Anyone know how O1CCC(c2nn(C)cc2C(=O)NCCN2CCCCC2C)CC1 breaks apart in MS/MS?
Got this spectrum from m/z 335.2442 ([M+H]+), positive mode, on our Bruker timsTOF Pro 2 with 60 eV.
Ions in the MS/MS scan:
dominant: m/z 106.0662 120.0572 121.0773 123.0566 132.0684 133.0762 134.0735 147.0928 149.0737 175.0845 176.0833 236.1405
CCS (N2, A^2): 185.1
